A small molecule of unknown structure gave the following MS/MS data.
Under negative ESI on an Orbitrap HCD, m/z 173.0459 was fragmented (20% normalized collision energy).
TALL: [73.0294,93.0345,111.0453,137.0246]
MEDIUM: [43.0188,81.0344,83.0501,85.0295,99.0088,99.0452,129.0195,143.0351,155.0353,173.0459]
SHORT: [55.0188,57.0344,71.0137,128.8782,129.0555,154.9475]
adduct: [M-H]-
formula: C7H10O5
smiles: O=C(O)C1=CC(O)C(O)C(O)C1
name: shikimic acid
